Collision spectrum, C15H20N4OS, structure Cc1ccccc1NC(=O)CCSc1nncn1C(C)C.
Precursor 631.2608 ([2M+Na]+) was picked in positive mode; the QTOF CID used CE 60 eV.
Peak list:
166.041 7 C5H9N3NaS+
184.073 5 C10H11NNaO+
285.078 16 C12H14N4NaOS+
327.125 100 C15H20N4NaOS+
